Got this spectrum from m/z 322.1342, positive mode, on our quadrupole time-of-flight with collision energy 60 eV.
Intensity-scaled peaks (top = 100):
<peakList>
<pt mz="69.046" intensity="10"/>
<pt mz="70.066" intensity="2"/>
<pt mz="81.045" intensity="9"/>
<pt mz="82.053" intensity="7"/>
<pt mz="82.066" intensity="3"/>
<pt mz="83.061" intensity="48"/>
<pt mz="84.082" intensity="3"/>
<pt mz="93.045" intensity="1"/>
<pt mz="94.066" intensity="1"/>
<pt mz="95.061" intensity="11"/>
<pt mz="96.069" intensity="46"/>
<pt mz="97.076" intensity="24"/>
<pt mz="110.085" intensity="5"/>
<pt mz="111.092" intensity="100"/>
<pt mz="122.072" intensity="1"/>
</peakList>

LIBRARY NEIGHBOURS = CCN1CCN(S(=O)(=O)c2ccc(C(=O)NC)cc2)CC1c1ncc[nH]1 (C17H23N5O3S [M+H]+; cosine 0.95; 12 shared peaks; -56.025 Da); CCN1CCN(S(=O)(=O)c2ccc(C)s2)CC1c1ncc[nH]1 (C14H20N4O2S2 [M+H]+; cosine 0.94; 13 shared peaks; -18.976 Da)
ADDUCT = [M+H]+
NEUTRAL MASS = 321.1259
CANDIDATE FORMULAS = C14H19N5O2S (+3.0 ppm), C21H20ClN (-4.7 ppm), C13H18F3N3O3 (-9.7 ppm); 46 CHNOPSFCl formulas within 10 ppm
FORMULA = C14H19N5O2S
FRAGMENTS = 111.092 C6H11N2+; 97.076 C5H9N2+; 96.069 C5H8N2+; 95.061 C5H7N2+; 83.061 C4H7N2+
SMILES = CCN1CCN(S(=O)(=O)c2cccnc2)CC1c1ncc[nH]1
